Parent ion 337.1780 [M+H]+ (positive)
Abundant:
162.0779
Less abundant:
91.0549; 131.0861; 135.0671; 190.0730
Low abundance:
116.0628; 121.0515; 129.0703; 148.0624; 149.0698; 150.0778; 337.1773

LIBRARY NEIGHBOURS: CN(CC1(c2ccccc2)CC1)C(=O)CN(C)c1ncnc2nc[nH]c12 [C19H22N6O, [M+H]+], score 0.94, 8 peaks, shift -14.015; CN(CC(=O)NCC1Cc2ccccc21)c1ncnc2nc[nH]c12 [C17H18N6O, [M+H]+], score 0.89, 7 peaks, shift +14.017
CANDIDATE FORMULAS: C18H20N6O (+2.6 ppm), C12H22F2N6O3 (-4.2 ppm), C17H30ClFOS (+5.1 ppm); 39 CHNOPSFCl formulas within 10 ppm
FORMULA: C18H20N6O
DIAGNOSTIC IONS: 91.0549 = benzyl/tropylium
SMILES: CN(CC(=O)NCC1CC1c1ccccc1)c1ncnc2nc[nH]c12
INSTRUMENT: Bruker timsTOF Pro 2
COLLISION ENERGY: 40 eV
CCS: 174.8
